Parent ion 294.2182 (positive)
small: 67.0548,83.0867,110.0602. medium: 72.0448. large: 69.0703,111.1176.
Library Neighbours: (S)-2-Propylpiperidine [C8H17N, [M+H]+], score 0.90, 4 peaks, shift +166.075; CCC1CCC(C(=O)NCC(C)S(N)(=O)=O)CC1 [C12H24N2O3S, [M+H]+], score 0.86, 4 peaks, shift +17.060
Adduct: [M+H]+
Neutral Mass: 293.2103
Candidate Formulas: C9H27N9S (-0.3 ppm), C16H27N3O2 (+2.0 ppm), C15H32ClNO2 (-4.2 ppm), C9H24FN9O (+7.3 ppm), C13H31N3O2S (-9.5 ppm); 8 CHNOPSFCl formulas within 10 ppm
Formula: C16H27N3O2
Precursor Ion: C16H28N3O2+
Fragments: 111.1176 C8H15+; 110.0602 C6H8NO+; 69.0703 C5H9+
Name: 1-(1-cyclohexylethyl)-3-(3-ethyl-5-methyl-1,2-oxazol-4-yl)-1-methylurea
Smiles: C(C)c1noc(C)c1NC(=O)N(C)C(C)C1CCCCC1
Instrument: Bruker timsTOF Pro 2
Collision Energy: 40 eV
Ccs: 173.8
